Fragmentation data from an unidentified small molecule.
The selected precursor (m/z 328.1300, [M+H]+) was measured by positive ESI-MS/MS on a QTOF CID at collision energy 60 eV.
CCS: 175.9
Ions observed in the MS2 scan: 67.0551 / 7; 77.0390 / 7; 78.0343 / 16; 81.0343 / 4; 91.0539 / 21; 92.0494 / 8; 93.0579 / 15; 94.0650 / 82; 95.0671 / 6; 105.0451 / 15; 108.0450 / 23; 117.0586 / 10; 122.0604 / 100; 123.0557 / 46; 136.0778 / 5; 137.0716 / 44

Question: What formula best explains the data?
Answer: C17H17N3O4
Question: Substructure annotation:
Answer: amide, methoxy, benzene ring, pyridine
Question: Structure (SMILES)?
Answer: c12ccccc1n(C(C)C(=O)NCc1ccc(OC)nc1)c(=O)o2
Question: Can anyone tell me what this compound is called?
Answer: N-[(6-methoxypyridin-3-yl)methyl]-2-(2-oxo-2,3-dihydro-1,3-benzoxazol-3-yl)propanamide
